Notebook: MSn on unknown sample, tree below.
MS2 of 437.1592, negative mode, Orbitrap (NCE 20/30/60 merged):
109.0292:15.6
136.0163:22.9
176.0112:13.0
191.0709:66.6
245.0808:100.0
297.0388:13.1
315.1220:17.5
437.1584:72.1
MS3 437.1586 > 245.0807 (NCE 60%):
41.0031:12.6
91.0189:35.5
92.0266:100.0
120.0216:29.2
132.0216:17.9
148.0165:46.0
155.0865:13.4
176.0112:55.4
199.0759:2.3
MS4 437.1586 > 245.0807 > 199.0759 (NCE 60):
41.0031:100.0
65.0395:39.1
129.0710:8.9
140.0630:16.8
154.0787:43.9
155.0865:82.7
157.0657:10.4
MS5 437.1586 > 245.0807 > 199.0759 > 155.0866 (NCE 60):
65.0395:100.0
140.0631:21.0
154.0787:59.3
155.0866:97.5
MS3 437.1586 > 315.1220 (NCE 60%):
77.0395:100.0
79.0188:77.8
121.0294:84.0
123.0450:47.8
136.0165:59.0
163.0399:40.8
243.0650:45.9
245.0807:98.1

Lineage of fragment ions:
C25H25O7- -(C11H12O3)-> C14H13O4- -(CH2O2)-> C13H11O2- -(CO2)-> C12H11-
C25H25O7- -(C7H6O2)-> C18H19O5-
Question: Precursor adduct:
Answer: [M-H]-
Question: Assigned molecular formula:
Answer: C25H26O7
Question: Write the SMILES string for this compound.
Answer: C=C(C)C(O)Cc1c(O)cc(O)c2c(=O)c(CC=C(C)C)c(-c3ccc(O)cc3O)oc12
